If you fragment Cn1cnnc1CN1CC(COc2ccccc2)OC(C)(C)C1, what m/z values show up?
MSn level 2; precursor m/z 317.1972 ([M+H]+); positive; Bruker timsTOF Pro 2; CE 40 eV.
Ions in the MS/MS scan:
m/z	234.1496	98.0610	98.0976	140.1082	141.1151	84.0818	85.0899	113.1205	114.0926	107.0502	133.0654	131.0508	86.0977	126.0923	127.0998	219.1264	112.1129	105.0710	119.0501	70.0667
Abundance	100	42	32	14	11	9	8	8	7	5	3	3	3	3	3	3	3	3	3	2
CCS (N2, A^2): 176.9
